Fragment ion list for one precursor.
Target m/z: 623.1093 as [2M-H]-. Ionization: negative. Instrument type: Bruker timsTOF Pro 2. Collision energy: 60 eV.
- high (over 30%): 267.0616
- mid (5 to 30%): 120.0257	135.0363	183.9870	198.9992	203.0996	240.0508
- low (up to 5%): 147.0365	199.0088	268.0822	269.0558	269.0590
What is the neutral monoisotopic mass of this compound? 312.0580
Any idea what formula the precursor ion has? C26H25F2N4O8S2-
Label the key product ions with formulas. 183.9870 C7H3FNO2S-, 120.0257 C7H3FN-
Propose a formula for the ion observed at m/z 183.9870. C7H3FNO2S-
State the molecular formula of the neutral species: C13H13FN2O4S
RDB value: 8
Annotated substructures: carboxylic acid; nitrile; sulfonamide; benzene ring; pyrrolidine; aryl fluoride
Any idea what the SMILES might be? CC1(C(=O)O)CCN(S(=O)(=O)c2ccc(F)cc2C#N)C1
